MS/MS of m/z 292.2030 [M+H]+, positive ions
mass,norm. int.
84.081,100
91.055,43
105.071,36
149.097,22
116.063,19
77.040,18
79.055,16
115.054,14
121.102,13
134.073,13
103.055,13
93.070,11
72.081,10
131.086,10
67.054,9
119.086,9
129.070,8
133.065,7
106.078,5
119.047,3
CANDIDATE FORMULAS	C15H30ClNO2 (-2.7 ppm), C16H25N3O2 (+3.6 ppm), C11H23F2N7 (-8.8 ppm); 9 CHNOPSFCl formulas within 10 ppm
FORMULA	C16H25N3O2
FRAGMENTS	149.097 C10H13O+; 116.063 C9H8+; 115.054 C9H7+; 105.071 C8H9+; 91.055 C7H7+; 84.081 C5H10N+; 79.055 C6H7+; 77.040 C6H5+
SMILES	Cc1cc(CCNC(=O)NCCC2(N)CC2)cc(C)c1O
INSTRUMENT	Bruker timsTOF Pro 2
COLLISION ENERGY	60 eV
CCS	165.6
